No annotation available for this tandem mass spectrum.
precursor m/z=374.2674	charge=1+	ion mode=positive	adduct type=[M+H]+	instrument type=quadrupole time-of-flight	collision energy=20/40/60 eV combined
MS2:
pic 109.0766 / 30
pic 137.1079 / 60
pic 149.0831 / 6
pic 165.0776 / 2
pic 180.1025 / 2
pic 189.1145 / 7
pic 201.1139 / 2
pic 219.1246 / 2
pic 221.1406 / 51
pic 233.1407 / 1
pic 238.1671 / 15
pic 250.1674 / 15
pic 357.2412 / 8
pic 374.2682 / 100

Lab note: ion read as [M+H]+, so M = 374.2674 - 1.0073 = 373.2601 Da.
Accurate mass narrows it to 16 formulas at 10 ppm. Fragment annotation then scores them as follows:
C16H32FN7O2 -0.1 ppm, 53%
C17H36N5O2P -1.4 ppm, 53%
C19H31N7O +3.0 ppm, 99%
C19H39N3S2 +4.2 ppm, 92%
C19H31N7O explains m/z 189.1145 as C10H13N4+, a fragment for which C19H39N3S2 has no subformula.
Fragment-based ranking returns C19H31N7O; error = +3.0 ppm, RDBE = 8.
Fragment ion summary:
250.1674 C12H20N5O+, loss of C7H12N2
238.1671 C11H20N5O+, loss of C8H12N2
221.1406 C11H17N4O+, loss of C8H15N3
137.1079 C8H13N2+, loss of C11H19N5O
109.0766 C6H9N2+, loss of C13H23N5O
Substructures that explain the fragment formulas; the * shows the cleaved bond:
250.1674 *CN(C)c1cc(N2CC(OC)CC2CN)ncn1
238.1671 *N(C)c1cc(N2CC(OC)CC2CN)ncn1
137.1079 *Cc1c(C)nn(CC)c1C
Solution: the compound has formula C19H31N7O and SMILES CCn1nc(C)c(CN(C)c2cc(N3CC(OC)CC3CN)ncn2)c1C.
